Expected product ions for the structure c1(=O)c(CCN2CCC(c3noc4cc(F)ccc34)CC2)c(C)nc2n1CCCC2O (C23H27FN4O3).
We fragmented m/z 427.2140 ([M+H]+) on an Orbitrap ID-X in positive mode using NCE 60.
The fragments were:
69.0332;182,
82.0648;78,
98.0597;42,
110.0597;612,
165.0657;25,
179.0816;43,
207.1130;999
